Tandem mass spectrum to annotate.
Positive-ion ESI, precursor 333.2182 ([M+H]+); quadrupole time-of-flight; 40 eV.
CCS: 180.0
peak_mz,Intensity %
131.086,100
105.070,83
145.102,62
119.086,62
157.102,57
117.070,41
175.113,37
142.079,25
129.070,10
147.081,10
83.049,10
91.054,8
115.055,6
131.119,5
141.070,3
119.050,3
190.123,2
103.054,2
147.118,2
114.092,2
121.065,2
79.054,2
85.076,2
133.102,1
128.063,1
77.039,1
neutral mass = 332.2100
precursor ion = C19H29N2O3+
fragments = 157.102 C12H13+, 145.102 C11H13+, 131.086 C10H11+, 119.086 C9H11+, 105.070 C8H9+
formula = C19H28N2O3
rdbe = 7
groups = amide; alcohol; secondary amine; benzene ring; piperazine
smiles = C1(C(=O)N2CCNC(CCO)C2)(c2ccccc2C)CCOCC1
